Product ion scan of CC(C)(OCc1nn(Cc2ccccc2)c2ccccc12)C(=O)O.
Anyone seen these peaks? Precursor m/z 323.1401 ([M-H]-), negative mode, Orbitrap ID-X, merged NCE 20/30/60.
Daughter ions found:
large (>30%): [323.1386]
medium (5-30%): [85.0290 87.0446 130.0531]
